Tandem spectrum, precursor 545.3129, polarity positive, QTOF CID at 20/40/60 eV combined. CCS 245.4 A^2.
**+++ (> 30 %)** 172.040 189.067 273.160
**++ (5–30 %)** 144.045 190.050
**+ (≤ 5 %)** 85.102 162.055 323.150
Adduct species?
[2M+H]+
Computed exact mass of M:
272.1525
Precursor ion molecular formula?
C32H41N4O4+
Give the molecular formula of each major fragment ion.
273.160 C16H21N2O2+, 189.067 C10H9N2O2+, 172.040 C10H6NO2+, 144.045 C9H6NO+
Interpret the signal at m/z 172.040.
C10H6NO2+
What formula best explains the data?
C16H20N2O2
Note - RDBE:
8
What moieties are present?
amide, benzene ring, pyridine
Can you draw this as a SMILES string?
CCC(C)(CC)NC(=O)c1cc2ccccc2c(=O)[nH]1
Best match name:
N-(3-methylpentan-3-yl)-1-oxo-1,2-dihydroisoquinoline-3-carboxamide
